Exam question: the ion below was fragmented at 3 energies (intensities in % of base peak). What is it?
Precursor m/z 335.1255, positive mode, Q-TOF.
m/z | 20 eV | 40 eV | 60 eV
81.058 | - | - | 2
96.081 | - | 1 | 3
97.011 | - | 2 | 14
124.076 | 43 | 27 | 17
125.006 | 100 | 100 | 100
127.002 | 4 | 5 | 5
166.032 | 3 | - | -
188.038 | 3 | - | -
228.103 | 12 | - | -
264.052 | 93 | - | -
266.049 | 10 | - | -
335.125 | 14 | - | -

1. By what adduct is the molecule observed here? [M+H]+
2. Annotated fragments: 264.052 C13H14NOS2+; 125.006 C6H5OS+; 97.011 C5H5S+
3. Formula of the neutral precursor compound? C17H22N2OS2
4. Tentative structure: Cc1ccc(C(=O)NC(C)C(c2cccs2)N2CCCC2)s1
5. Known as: 5-methyl-N-[1-(pyrrolidin-1-yl)-1-(thiophen-2-yl)propan-2-yl]thiophene-2-carboxamide
